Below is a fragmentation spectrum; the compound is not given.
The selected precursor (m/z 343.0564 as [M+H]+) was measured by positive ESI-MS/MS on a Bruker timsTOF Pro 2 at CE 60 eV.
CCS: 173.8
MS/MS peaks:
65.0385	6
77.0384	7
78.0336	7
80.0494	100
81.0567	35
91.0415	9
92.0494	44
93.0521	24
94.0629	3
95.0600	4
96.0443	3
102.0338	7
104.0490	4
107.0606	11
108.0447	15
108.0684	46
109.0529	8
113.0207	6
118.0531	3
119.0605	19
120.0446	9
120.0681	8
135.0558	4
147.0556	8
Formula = C14H12F2N2O4S
Groups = amide; alcohol; aniline nitrogen; sulfonamide; benzene ring; aryl fluoride
Smiles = O=C(CO)Nc1cccc(NS(=O)(=O)c2ccc(F)c(F)c2)c1
Name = N-[3-(3,4-difluorobenzenesulfonamido)phenyl]-2-hydroxyacetamide
